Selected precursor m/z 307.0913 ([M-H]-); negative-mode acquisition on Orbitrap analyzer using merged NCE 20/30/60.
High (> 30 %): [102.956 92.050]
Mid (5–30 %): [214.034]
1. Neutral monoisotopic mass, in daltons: 308.0983
2. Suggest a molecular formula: C18H16N2OS
3. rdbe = 12
4. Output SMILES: O=C(NCc1ccccc1-c1ccsc1)Nc1ccccc1
